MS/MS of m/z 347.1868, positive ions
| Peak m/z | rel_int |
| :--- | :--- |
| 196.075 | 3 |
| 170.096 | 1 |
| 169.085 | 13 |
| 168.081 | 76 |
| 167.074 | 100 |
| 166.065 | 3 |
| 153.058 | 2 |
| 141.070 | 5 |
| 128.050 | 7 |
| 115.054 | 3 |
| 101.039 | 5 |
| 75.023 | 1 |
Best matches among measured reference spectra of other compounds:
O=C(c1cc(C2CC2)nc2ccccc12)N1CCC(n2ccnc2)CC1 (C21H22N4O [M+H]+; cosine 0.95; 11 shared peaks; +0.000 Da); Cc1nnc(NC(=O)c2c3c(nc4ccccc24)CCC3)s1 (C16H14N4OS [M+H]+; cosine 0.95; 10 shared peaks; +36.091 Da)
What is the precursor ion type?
[M+H]+
Mass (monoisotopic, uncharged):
346.1794
Candidate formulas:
C21H22N4O (+0.5 ppm), C9H25F2N8O2P (-3.2 ppm), C11H28FN4O5P (+4.0 ppm), C21H27FOS (+8.3 ppm); 45 CHNOPSFCl formulas within 10 ppm
Determine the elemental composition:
C21H22N4O
Key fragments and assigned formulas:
168.081 C12H10N+; 167.074 C12H9N+; 128.050 C9H6N+
Groups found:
amide; benzene ring; pyridine; piperidine; imidazole
In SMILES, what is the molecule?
O=C(c1cc(C2CC2)nc2ccccc12)N1CCCC(n2ccnc2)C1
Which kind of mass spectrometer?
Bruker timsTOF Pro 2
Which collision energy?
60 eV
CCS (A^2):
190.1
